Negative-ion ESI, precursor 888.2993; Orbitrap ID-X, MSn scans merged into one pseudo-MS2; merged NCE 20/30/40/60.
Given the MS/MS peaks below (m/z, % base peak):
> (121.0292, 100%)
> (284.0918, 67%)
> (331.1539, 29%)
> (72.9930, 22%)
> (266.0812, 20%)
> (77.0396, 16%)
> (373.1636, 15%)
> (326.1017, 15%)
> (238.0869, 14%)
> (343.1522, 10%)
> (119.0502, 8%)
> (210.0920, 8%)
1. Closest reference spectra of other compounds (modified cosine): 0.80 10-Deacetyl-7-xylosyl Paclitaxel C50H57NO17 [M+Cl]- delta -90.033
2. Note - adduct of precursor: [M+Cl]-
3. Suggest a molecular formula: C47H51NO14
4. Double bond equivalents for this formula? 23
5. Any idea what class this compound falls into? Diterpenoids
6. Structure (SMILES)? CC(=O)OC1C(=O)C2(C)C(O)CC3OCC3(OC(C)=O)C2C(OC(=O)c2ccccc2)C2(O)CC(OC(=O)C(O)C(NC(=O)c3ccccc3)c3ccccc3)C(C)=C1C2(C)C
7. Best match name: 7-Epitaxol
8. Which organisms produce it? Taxus cuspidata, Taxus baccata and 8 more
